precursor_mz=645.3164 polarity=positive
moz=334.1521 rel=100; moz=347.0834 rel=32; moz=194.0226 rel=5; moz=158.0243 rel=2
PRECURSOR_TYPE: [2M+Na]+
Molecular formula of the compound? C18H21N3O2
Rings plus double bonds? 10
SMILES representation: Cc1ccccc1N1CCN(C(=O)Cn2ccccc2=O)CC1
Instrument: Bruker timsTOF Pro 2
Which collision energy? 60 eV
CCS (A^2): 258.6
